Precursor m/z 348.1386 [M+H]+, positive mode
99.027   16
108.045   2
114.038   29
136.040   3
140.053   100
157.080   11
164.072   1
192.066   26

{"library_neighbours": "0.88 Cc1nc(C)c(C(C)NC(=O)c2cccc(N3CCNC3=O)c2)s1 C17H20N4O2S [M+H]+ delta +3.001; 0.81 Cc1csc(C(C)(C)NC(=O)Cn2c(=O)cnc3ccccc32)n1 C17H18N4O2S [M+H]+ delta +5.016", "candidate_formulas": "C17H21N3O3S (+2.8 ppm), C14H20ClF2N5O (-3.2 ppm), C9H26ClN7OS2 (-4.5 ppm), C10H21F3N5O3P (-6.0 ppm), C14H17N7O4 (-8.3 ppm); 72 CHNOPSFCl formulas within 10 ppm", "formula": "C17H21N3O3S", "fragments": "192.066 C10H10NO3+; 140.053 C7H10NS+; 114.038 C5H8NS+", "smiles": "n1c(C)sc(C(C)NC(=O)c2cc(NC(=O)CC)ccc2O)c1C", "instrument": "Bruker timsTOF Pro 2", "collision_energy": "40 eV", "ccs": "191.4"}
